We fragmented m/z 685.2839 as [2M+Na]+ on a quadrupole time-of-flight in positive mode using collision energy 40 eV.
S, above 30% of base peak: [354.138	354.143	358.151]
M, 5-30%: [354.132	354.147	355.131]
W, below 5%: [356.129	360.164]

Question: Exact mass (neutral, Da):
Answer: 331.1467
Question: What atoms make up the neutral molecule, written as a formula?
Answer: C16H21N5OS
